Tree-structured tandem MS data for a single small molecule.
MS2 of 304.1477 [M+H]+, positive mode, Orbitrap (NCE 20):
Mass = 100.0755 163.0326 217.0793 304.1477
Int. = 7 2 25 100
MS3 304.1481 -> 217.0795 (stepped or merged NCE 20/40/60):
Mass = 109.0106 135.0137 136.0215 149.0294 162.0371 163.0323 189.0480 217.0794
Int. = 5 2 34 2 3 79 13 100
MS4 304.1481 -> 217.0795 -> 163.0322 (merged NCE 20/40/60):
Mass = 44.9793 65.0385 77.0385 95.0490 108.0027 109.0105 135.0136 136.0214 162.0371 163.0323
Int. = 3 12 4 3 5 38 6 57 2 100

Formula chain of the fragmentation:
C16H22N3OS+ -(C4H9NO)-> C12H13N2S+ -(C4H6)-> C8H7N2S+
FORMULA: C16H21N3OS
SMILES: OC1CCN(C2CCN(c3nc4ccccc4s3)CC2)C1
